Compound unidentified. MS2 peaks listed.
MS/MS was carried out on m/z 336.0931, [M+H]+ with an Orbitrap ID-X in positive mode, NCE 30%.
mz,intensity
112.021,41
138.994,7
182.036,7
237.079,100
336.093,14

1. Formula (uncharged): C16H18ClN3OS
2. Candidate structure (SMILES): Cc1csc(CN2CCN(C(=O)c3cccc(Cl)c3)CC2)n1
